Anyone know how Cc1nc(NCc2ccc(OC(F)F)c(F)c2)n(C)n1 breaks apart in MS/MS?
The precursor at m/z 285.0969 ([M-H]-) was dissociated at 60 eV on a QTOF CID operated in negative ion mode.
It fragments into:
tall: [73.008; 93.015; 91.019]
medium: [141.016; 93.020]
Ion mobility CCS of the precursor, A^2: 164.1
